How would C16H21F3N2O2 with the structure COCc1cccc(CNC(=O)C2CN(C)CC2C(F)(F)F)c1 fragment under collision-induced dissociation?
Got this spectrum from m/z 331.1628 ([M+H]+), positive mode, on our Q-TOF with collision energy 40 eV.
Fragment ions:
77.0392 (5), 79.0549 (5), 103.0546 (5, C8H7+), 105.0705 (100), 130.0469 (3), 135.0810 (4), 137.0213 (3, C5H4F3O+), 150.0529 (4, C6H7F3N+), 152.0685 (30, C6H9F3N+), 180.0637 (5, C7H9F3NO+), 299.1373 (2, C15H18F3N2O+)
